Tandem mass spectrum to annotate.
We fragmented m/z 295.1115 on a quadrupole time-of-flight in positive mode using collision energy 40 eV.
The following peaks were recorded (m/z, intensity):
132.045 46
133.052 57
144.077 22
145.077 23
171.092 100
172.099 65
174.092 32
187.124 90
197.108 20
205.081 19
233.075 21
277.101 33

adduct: [M+H]+
formula: C14H18N2O3S
smiles: CC(C)c1ccc(-n2ccnc2S(=O)(=O)CCO)cc1
name: 2-({1-[4-(propan-2-yl)phenyl]-1H-imidazol-2-yl}sulfonyl)ethan-1-ol
